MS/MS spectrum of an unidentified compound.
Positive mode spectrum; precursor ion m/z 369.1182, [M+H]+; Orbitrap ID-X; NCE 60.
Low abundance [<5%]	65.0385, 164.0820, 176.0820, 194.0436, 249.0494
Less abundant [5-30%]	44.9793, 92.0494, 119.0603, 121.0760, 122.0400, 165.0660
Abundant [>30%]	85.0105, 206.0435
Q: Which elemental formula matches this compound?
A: C19H17FN4OS
Q: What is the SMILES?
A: O=C(NCCc1csc(-c2ccc(F)cc2)n1)c1cc2c(nn1)CCC2
